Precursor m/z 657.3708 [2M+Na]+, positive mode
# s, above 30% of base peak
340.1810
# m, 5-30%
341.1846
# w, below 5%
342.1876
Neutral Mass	317.1915
Formula	C15H25F2N3O2
Instrument	Bruker timsTOF Pro 2
Collision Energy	40 eV
Ccs	247.4
